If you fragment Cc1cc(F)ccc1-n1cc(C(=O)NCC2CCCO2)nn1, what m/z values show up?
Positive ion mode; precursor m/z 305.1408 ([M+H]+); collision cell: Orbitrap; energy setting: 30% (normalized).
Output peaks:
176.0507:100 150.0713:21 67.0541:15 85.0646:14 43.0178:10 83.0489:7 57.0698:6 148.0556:5 165.0823:4 102.0912:4 100.0756:4 193.0773:3 55.0542:3 179.0614:3 110.0600:2 82.0650:2 164.0742:2
